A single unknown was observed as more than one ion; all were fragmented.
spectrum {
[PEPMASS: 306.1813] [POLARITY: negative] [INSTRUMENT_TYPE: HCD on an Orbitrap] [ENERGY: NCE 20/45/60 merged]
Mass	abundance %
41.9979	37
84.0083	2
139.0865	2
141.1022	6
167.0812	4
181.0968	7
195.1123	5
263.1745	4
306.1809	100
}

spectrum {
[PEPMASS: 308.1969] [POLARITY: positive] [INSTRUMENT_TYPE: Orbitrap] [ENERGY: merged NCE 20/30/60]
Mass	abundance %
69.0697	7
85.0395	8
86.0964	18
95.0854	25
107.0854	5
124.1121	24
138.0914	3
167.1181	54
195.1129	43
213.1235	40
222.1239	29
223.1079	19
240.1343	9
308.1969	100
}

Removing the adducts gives 307.1886 from 306.1813 as [M-H]-; 307.1896 from 308.1969 as [M+H]+.
{"formula": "C16H25N3O3", "fragments": "from the [M+H]+ precursor, 222.1239 C11H16N3O2+, 195.1129 C10H15N2O2+, 167.1181 C9H15N2O+, 124.1121 C8H14N+, 95.0854 C7H11+", "class": "Organic acids and derivatives > Carboxylic acids and derivatives > Amino acids, peptides, and analogues", "smiles": "C12(CCCCC1C)NC(=O)N(CC(=O)NC1CCCC1)C2=O"}
